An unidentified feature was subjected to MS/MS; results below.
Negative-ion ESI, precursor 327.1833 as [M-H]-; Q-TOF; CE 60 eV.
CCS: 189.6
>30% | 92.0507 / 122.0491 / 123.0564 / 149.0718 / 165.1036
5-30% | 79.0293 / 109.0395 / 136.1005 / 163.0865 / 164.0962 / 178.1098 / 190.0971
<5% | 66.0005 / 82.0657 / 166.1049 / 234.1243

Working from [M-H]-: M = 327.1833 + 1.0073 = 328.1906 Da.
Got 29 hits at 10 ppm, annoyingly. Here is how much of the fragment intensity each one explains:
C11H24N10S -0.1 ppm, 98%
C15H25FN4O3 -1.5 ppm, 100%
C18H24N4O2 +2.0 ppm, 98%
C11H21FN10O +6.7 ppm, 99%
C15H28N4O2S -8.3 ppm, 100%
Product-ion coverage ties C18H24N4O2 with C15H25FN4O3; formula assigned as C18H24N4O2 (+2.0 ppm, RDBE 9).
Top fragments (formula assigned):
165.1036 C9H13N2O-, loss of C9H10N2O
149.0718 C8H9N2O-, loss of C10H14N2O
136.1005 C8H12N2-, loss of C10H11N2O2
109.0395 C5H5N2O-, loss of C13H18N2O
92.0507 C6H6N-, loss of C12H17N3O2
These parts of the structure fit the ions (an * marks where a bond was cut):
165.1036 *c1c(C)nc(C(C)(C)C)[nH]c1=O
136.1005 *NCCNc1ccccc1
109.0395 *c1nc(C)c(*)c(=O)[nH]1
92.0507 *Nc1ccccc1
Conclusion: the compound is Cc1nc(C(C)(C)C)[nH]c(=O)c1C(=O)NCCNc1ccccc1, formula C18H24N4O2.
